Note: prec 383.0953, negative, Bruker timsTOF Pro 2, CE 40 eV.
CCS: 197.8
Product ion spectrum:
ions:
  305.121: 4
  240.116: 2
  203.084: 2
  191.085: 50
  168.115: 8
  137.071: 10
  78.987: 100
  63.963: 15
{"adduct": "[M-H]-", "formula": "C16H21ClN4O3S", "smiles": "CS(=O)(=O)NCC1CCCCN1Cc1nc(-c2cccc(Cl)c2)no1"}
